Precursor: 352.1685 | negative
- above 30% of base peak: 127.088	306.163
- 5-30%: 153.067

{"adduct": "[M+HCOO]-", "candidate_formulas": "C16H22FN3O2 (+2.3 ppm), C15H27ClFNO2 (-3.7 ppm), C11H23ClFN7 (+5.0 ppm), C13H26FN3O2S (-8.7 ppm); 15 CHNOPSFCl formulas within 10 ppm", "formula": "C16H22FN3O2", "fragments": "306.163 C16H21FN3O2-, 153.067 C7H9N2O2-, 127.088 C6H11N2O-", "smiles": "Cc1ccc(C(C)NC(=O)NCC(=O)NCC2CC2)cc1F", "instrument": "Bruker timsTOF Pro 2", "collision_energy": "20 eV", "ccs": "186.1"}
